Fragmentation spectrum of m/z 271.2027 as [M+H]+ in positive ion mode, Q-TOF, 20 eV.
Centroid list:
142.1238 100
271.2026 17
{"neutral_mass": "270.1943", "candidate_formulas": "C14H26N2O3 (+4.0 ppm), C9H24F2N6O (-9.4 ppm), C7H23FN8O2 (+9.7 ppm); 5 CHNOPSFCl formulas within 10 ppm", "formula": "C14H26N2O3", "groups": "lactone, alcohol, tertiary amine, piperidine", "smiles": "CC1CC(N(C)CC2CCN(CCO)CC2)C(=O)O1", "name": "3-({[1-(2-hydroxyethyl)piperidin-4-yl]methyl}(methyl)amino)-5-methyloxolan-2-one"}
